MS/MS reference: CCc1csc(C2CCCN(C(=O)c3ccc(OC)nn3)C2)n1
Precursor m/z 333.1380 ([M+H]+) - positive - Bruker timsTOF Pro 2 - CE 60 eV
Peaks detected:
Strong [above 30% of base peak]: 164.054 [C9H10NS+]	165.061 [C9H11NS+]	180.085 [C10H14NS+]
Medium [5-30%]: 109.040 [C5H5N2O+]	126.038 [C6H8NS+]	127.046 [C6H9NS+]	137.033 [C6H5N2O2+]	150.038 [C8H8NS+]
